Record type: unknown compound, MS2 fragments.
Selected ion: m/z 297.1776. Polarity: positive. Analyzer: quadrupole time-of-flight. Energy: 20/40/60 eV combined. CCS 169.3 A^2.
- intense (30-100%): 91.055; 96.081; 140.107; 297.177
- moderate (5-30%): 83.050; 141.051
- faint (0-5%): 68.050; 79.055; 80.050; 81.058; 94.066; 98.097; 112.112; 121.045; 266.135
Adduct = [M+H]+
Neutral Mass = 296.1700
Precursor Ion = C16H23F2N2O+
Fragments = 141.051 C8H7F2+; 140.107 C8H14NO+; 96.081 C6H10N+; 91.055 C7H7+; 83.050 C5H7O+
Diagnostic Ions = 91.055 = benzyl/tropylium
Formula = C16H22F2N2O
Smiles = FC(F)C(NC(=O)CC1CCN(C)CC1)c1ccccc1
